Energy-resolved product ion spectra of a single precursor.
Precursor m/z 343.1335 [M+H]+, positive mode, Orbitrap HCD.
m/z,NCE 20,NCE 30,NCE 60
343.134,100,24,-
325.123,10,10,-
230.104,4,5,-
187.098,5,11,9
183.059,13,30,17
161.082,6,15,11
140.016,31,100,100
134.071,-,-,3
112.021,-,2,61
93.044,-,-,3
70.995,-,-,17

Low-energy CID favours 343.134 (C16H19N6OS+), whereas high-energy CID favours 140.016 (C6H6NOS+).
{"fragments": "325.123 C16H17N6S+; 187.098 C10H11N4+; 183.059 C8H11N2OS+; 161.082 C8H9N4+; 140.016 C6H6NOS+; 112.021 C5H6NS+", "formula": "C16H18N6OS", "smiles": "Cc1nc(C)c(C(=O)NCCNc2cc(-n3cccc3)ncn2)s1"}
